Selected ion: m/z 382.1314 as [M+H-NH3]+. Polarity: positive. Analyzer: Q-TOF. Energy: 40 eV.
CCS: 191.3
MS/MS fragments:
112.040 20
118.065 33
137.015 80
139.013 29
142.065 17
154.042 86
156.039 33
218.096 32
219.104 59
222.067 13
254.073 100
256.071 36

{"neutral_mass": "398.1510", "precursor_ion": "C21H21ClN3O2+", "fragments": "254.073 C16H13ClN+; 219.104 C16H13N+; 218.096 C16H12N+; 154.042 C8H9ClN+; 142.065 C10H8N+; 137.015 C8H6Cl+; 118.065 C8H8N+; 112.040 C5H6NO2+", "formula": "C21H23ClN4O2", "rdbe": "12", "groups": "amide; urea; benzene ring; indole; aryl chloride", "smiles": "NC(=O)NCCCC(=O)NCC(c1ccccc1Cl)c1c[nH]c2ccccc12"}
